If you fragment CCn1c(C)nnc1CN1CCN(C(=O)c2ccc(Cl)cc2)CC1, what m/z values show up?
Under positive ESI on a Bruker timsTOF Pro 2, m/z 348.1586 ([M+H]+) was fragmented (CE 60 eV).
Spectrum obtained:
111.000 419 C6H4Cl+
138.996 999 C7H4ClO+
